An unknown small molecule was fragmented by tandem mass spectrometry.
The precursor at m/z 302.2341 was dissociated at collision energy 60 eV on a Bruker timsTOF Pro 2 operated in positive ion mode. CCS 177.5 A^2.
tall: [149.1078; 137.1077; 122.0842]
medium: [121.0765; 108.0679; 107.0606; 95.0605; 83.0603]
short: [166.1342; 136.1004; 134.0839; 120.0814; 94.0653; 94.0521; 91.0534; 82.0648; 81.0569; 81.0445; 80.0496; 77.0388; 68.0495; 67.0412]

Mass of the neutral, [M+H]+ basis: 302.2341 - 1.0073 = 301.2268 Da
10 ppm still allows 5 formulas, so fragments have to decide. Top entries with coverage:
C17H27N5 +0.6 ppm, 90%
C14H28FN5O -3.2 ppm, 58%
C16H32ClN3 -5.5 ppm, 2%
C17H32FNS +9.5 ppm, 3%
Most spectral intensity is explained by C17H27N5; it sits at +0.6 ppm with RDBE 7.
So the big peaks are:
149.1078 C9H13N2+, loss of C8H15N3
137.1077 C8H13N2+, loss of C9H15N3
122.0842 C7H10N2+, loss of C10H18N3
107.0606 C6H7N2+, loss of C11H21N3
95.0605 C5H7N2+, loss of C12H21N3
Answer: C17H27N5, CC(C)(C)c1n[nH]cc1CNCCc1cn2c(n1)CCCC2
Similar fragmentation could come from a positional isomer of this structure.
